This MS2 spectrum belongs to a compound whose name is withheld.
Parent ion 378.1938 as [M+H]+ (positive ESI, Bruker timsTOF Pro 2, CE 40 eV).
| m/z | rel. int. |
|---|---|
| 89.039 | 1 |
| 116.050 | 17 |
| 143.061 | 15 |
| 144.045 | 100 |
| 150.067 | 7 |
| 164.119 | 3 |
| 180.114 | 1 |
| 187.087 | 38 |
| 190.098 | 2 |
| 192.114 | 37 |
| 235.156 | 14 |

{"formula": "C21H23N5O2", "groups": "amide, aniline nitrogen, benzene ring, indole, morpholine, pyrrolidine, pyrimidine", "smiles": "O=C(c1cccc2cc[nH]c12)N1CCOC(c2ccnc(N3CCCC3)n2)C1"}
